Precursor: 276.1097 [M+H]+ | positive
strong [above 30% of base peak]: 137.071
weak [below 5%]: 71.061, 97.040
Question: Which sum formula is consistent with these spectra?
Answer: C12H13N5O3
Question: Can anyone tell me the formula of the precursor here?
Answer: C12H14N5O3+
Question: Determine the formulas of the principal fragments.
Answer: 137.071 C7H9N2O+
Question: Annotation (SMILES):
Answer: O=[N+]([O-])c1cccnc1NCc1cc2n(n1)CCCO2
Question: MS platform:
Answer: Bruker timsTOF Pro 2
Question: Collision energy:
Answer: 40 eV
Question: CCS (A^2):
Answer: 160.6
